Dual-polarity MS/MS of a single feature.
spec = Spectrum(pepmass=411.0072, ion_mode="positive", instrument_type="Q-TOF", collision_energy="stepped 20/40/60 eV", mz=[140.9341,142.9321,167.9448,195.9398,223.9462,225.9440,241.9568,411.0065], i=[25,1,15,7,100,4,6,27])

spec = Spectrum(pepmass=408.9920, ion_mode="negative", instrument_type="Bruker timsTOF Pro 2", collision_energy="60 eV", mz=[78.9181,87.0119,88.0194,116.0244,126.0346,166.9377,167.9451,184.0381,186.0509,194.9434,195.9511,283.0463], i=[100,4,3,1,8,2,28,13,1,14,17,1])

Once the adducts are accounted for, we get 409.9999 from 411.0072 as [M+H]+, 409.9993 from 408.9920 as [M-H]-.
- Deduce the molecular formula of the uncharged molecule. C16H10BrF3N4O
- Annotate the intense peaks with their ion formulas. from the [M+H]+ precursor, 223.9462 C7H3BrN3O+
- Identify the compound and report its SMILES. c1(C(F)(F)F)cccc2c1CCN2C(=O)c1cc(Br)cc2nn[nH]c12
